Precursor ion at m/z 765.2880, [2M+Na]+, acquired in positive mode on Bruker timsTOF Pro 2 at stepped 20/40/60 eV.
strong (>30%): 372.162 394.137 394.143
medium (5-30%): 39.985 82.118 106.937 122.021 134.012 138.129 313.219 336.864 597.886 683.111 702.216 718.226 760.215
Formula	C14H24F3N3O3S
Smiles	CCNS(=O)(=O)C1CCN(C(=O)NCC2(C(F)(F)F)CCCC2)C1
Name	3-(ethylsulfamoyl)-N-{[1-(trifluoromethyl)cyclopentyl]methyl}pyrrolidine-1-carboxamide
